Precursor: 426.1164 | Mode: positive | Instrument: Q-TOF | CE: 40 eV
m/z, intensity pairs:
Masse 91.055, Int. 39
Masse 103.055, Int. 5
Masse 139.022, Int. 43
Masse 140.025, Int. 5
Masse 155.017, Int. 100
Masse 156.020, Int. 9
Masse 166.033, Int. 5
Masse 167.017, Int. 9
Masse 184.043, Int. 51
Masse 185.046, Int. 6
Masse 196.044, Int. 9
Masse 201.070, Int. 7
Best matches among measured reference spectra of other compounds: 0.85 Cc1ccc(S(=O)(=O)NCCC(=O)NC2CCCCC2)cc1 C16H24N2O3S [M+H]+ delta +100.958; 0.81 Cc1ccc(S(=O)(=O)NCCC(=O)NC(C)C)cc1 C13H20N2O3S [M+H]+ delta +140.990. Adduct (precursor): [M+H]+. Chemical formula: C18H23N3O5S2. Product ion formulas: 184.043 C8H10NO2S+; 155.017 C7H7O2S+; 139.022 C7H7OS+. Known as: 3-(4-methylbenzenesulfonamido)-N-[2-(4-sulfamoylphenyl)ethyl]propanamide. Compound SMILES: Cc1ccc(S(=O)(=O)NCCC(=O)NCCc2ccc(S(N)(=O)=O)cc2)cc1.
